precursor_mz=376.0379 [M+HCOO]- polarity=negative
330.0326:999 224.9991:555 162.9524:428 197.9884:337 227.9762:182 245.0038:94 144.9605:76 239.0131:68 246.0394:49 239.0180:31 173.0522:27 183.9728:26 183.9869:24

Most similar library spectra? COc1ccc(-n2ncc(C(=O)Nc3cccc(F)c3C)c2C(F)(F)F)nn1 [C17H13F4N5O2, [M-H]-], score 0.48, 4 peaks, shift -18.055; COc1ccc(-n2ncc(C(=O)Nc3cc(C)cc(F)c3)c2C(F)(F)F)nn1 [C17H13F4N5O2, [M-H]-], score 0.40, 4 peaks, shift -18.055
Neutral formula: C12H12Cl2FN5O
Compute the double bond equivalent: 8
Identify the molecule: 1-({1-[(3,5-dichloro-2-fluorophenyl)methyl]-1H-1,2,3-triazol-4-yl}methyl)-3-methylurea
Proposed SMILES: CNC(=O)NCc1cn(Cc2cc(Cl)cc(Cl)c2F)nn1
Instrument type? Bruker timsTOF Pro 2
Which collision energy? stepped 20/40/60 eV
Collision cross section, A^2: 181.9
